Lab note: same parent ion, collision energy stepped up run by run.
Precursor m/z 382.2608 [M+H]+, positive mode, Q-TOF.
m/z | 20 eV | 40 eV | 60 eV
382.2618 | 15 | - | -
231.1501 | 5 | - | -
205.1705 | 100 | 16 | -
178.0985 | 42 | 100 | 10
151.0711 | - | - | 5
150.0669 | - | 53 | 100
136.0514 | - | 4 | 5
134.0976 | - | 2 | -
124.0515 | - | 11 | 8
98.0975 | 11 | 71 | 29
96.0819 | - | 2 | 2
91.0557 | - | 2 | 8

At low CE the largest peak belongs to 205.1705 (C13H21N2+); by high CE, 150.0669 (C7H8N3O+) is largest.
Question: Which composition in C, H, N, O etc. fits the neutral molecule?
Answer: C22H31N5O
Question: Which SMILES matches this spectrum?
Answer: CN1CCC(N(Cc2ccccc2)C(=O)Nc2cc(C3CCC3)nn2C)CC1
